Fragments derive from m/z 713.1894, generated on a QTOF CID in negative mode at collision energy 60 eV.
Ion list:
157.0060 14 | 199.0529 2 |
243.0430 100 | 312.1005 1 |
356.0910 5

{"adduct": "[2M-H]-", "formula": "C16H20ClNO6", "smiles": "CCCOc1c(Cl)cc(C(=O)N2CCOCC2C(=O)O)cc1OC", "name": "4-(3-chloro-5-methoxy-4-propoxybenzoyl)morpholine-3-carboxylic acid"}
